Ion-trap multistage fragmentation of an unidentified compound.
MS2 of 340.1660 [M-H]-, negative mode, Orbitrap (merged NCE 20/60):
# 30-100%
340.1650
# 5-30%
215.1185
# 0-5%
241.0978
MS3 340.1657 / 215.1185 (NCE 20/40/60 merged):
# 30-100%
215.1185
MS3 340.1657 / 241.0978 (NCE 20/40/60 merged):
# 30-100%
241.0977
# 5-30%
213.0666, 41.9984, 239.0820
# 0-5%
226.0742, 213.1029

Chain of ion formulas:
C19H22N3O3-, minus C6H7NO2 gives C13H15N2O-
C19H22N3O3-, minus C5H9NO gives C14H13N2O2-
1. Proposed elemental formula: C19H23N3O3
2. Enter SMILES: Cc1oc2nc3c(c(NC(=O)CN4CCCC4=O)c2c1C)CCCC3
3. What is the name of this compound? Coluracetam
